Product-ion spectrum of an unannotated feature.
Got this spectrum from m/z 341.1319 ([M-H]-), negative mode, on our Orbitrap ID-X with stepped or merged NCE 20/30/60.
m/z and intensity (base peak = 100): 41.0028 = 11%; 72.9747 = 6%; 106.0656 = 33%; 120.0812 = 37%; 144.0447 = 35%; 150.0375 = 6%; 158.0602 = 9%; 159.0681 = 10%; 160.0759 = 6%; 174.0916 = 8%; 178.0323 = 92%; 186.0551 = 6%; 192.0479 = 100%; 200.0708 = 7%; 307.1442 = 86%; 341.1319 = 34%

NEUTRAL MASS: 342.1402
PRECURSOR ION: C19H21N2O2S-
FRAGMENTS: 192.0479 C10H10NOS-; 178.0323 C9H8NOS-; 144.0447 C9H6NO-; 120.0812 C8H10N-; 106.0656 C7H8N-
FORMULA: C19H22N2O2S
RDBE: 10
GROUPS: amide, thioether, benzene ring
SMILES: CCc1ccccc1NC(=O)CSCC(=O)Nc1ccc(C)cc1
